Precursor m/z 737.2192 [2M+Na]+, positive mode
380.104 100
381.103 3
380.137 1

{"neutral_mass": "357.1147", "formula": "C18H19N3O3S", "fragments": "380.104 C18H19N3NaO3S+", "instrument": "Bruker timsTOF Pro 2", "collision_energy": "60 eV", "ccs": "257.0"}
